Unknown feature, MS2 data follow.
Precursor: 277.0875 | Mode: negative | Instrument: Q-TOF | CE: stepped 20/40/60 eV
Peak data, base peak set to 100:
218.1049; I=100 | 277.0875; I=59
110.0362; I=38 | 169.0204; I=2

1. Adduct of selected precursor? [M-H]-
2. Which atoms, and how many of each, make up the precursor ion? C11H13N6OS-
3. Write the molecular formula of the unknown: C11H14N6OS
4. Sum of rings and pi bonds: 8
5. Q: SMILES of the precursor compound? Cc1cnn(C2CN(CC(=O)Nc3nncs3)C2)c1
6. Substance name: 2-[3-(4-methyl-1H-pyrazol-1-yl)azetidin-1-yl]-N-(1,3,4-thiadiazol-2-yl)acetamide
